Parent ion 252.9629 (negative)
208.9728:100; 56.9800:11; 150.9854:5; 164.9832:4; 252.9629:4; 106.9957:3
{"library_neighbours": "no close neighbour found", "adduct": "[M-H]-", "candidate_formulas": "C5H7ClN4O2S2 (+1.1 ppm), C10H6O4S2 (-2.3 ppm), C9HF2N2O3P (+3.5 ppm), C15H4Cl2 (+4.6 ppm); 15 CHNOPSFCl formulas within 5 ppm", "formula": "C10H6O4S2", "neutral_losses": "CO2 (carbon dioxide) to 208.9728", "smiles": "O=C(O)c1ccc(-c2ccc(C(=O)O)s2)s1", "instrument": "Orbitrap ID-X", "collision_energy": "20% (normalized)"}
